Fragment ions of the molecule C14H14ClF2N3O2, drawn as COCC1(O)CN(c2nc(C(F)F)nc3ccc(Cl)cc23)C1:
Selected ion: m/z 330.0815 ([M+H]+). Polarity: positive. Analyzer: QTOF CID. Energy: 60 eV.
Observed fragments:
Tall [>30%]: m/z 150.011	163.006	195.013	202.019	222.023 [C10H6ClFN3+]	242.030 [C10H7ClF2N3+]
Medium [5-30%]: m/z 167.049	168.002	175.007	187.055	214.011
Ion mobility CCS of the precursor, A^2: 172.2
